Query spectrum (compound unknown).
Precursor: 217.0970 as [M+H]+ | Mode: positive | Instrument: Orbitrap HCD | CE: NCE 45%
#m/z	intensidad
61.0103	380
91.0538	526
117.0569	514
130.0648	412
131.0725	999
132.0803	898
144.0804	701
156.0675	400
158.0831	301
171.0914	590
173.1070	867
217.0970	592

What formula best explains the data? C12H12N2O2. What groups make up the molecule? carboxylic acid; benzene ring; imidazole. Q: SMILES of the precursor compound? C(=O)(O)c1nc(-c2ccccc2)[nH]c1CC.
